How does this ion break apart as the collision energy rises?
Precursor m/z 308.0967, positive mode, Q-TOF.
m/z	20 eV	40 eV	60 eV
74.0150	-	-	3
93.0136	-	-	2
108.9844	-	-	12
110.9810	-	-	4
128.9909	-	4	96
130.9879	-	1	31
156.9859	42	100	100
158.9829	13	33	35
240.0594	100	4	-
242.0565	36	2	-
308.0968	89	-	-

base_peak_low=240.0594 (C12H12ClFNO+); base_peak_high=156.9859 (C7H3ClFO+)
1. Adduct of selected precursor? [M+H]+
2. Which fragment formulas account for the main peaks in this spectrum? 240.0594 C12H12ClFNO+, 156.9859 C7H3ClFO+, 128.9909 C6H3ClF+, 108.9844 C6H2Cl+
3. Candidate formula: C15H15ClFN3O
4. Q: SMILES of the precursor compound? c1(C(=O)N2CCCC(n3ccnc3)C2)ccc(F)cc1Cl
